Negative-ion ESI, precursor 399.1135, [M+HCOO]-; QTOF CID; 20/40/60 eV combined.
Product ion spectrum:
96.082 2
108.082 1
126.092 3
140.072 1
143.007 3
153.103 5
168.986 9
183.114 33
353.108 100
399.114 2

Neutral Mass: 354.1146
Precursor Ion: C18H21ClFN2O5-
Neutral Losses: CH2O2 (formic acid from the adduct) to 353.108
Formula: C17H20ClFN2O3
Name: (3aR,7aR)-2-[2-(2-chloro-4-fluorophenyl)acetyl]-N-methyl-octahydropyrano[3,4-c]pyrrole-7a-carboxamide
Smiles: CNC(=O)C12CCOCC1CN(C(=O)Cc1ccc(F)cc1Cl)C2
